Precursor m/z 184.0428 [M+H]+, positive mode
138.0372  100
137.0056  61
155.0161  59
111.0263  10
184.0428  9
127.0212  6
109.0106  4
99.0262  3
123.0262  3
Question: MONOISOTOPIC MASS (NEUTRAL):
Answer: 183.0354
Question: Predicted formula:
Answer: C8H9NO2S
Question: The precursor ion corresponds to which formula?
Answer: C8H10NO2S+
Question: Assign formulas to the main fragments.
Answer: 155.0161 C7H7O2S+, 138.0372 C7H8NS+, 137.0056 C7H5OS+
Question: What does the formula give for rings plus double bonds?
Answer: 5
Question: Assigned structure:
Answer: O=C(O)C1NCCc2sccc21
Question: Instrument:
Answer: Orbitrap ID-X
Question: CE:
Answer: NCE 30
